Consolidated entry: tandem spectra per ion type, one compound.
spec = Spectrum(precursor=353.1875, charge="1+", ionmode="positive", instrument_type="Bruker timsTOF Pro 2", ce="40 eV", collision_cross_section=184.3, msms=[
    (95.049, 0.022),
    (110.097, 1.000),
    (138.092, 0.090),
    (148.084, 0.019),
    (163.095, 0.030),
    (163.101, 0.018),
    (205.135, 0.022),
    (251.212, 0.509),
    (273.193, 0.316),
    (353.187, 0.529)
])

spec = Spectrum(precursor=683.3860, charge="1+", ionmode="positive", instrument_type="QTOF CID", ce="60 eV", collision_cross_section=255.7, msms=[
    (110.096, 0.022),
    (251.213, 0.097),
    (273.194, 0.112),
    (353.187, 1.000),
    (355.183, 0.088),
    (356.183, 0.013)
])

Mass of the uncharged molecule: 330.1983 from 353.1875 as [M+Na]+; 330.1984 from 683.3860 as [2M+Na]+.
Elemental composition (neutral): C16H30N2O3S
Main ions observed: from the [2M+Na]+ precursor, 353.187 C16H30N2NaO3S+, 273.194 C15H26N2NaO+, 251.213 C15H27N2O+
Write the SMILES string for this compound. CC1CC(C)CN(C(=O)CN(C)C2CCCC2S(C)(=O)=O)C1
